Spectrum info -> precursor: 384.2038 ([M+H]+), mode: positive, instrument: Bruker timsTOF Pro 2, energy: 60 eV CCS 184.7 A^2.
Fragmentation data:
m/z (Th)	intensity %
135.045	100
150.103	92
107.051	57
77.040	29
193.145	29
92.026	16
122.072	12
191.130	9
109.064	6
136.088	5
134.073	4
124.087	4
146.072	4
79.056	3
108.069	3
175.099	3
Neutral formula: C20H25N5O3. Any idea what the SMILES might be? COc1cccc(C(=O)NCC(=O)N2CCN(c3cc(C4CC4)n[nH]3)CC2)c1. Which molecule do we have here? N-{2-[4-(3-cyclopropyl-1H-pyrazol-5-yl)piperazin-1-yl]-2-oxoethyl}-3-methoxybenzamide.
